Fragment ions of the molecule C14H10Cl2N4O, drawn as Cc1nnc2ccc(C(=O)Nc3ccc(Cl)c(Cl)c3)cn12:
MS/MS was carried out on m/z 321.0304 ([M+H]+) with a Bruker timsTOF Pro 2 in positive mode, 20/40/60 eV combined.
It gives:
92.037:18 93.045:5 105.045:3 120.032:10 125.003:6 132.056:19 132.961:9 133.064:10 134.071:3 155.061:5 159.972:14 190.030:6 197.988:12 218.025:5 225.983:12 321.031:100
Collision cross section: 176.0
